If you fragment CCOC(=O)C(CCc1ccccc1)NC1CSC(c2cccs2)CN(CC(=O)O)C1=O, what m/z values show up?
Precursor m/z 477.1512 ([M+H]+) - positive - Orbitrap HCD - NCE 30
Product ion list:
m/z 166.9986 | 0.76 C8H7S2+; 178.0325 | 0.40 C9H8NOS+; 184.0430 | 0.69 C8H10NO2S+; 190.0324 | 0.61 C10H8NOS+; 190.0688 | 0.28 C11H12NS+; 213.9996 | 0.29 C8H8NO2S2+; 224.0195 | 0.38 C10H10NOS2+; 224.0385 | 0.57 C10H10NO3S+; 236.0381 | 0.43 C11H10NO3S+; 242.0309 | 0.47 C10H12NO2S2+; 264.1058 | 0.25 C14H18NO2S+; 270.0259 | 1.00 C11H12NO3S2+
